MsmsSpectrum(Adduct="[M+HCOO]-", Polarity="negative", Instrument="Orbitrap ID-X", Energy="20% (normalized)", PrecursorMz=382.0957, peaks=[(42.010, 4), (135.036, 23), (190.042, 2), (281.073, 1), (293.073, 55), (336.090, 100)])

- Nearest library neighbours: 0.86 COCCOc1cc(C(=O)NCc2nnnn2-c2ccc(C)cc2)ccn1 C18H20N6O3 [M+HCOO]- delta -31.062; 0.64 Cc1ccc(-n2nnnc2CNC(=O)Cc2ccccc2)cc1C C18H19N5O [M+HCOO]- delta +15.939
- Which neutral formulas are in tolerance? C17H12FN5O2 (0.0 ppm), C9H13F6N5O2 (+0.5 ppm), C11H19F4NO4S (+1.2 ppm), C12H12F5N5O (+3.8 ppm), C15H17FN3O3P (-4.9 ppm); 37 CHNOPSFCl formulas within 5 ppm
- Which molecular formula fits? C17H12FN5O2
- Can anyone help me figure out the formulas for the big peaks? 336.090 C17H11FN5O2-
- How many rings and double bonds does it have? 14
- Structure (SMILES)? O=C(NCc1nnnn1-c1ccc(F)cc1)c1cc2ccccc2o1
